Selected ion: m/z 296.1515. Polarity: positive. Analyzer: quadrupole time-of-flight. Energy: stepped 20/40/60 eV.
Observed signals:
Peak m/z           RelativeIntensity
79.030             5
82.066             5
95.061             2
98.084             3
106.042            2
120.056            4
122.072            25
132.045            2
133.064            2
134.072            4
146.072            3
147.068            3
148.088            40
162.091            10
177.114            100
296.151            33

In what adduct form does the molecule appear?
[M+H]+
Suggest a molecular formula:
C16H17N5O
Which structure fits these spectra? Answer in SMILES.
c1ccc2oc(CN3CCN(c4cnccn4)CC3)nc2c1
